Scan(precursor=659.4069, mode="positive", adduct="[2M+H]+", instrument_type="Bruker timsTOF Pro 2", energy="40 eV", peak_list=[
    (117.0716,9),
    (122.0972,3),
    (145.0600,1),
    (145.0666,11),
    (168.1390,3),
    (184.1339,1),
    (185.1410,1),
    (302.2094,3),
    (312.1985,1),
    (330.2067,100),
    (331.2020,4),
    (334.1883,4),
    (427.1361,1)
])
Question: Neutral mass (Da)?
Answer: 329.1991
Question: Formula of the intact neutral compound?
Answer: C20H27NO3
Question: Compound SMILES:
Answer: CCOC1CC(O)C12CCN(C(=O)C1(c3ccccc3)CC1)CC2
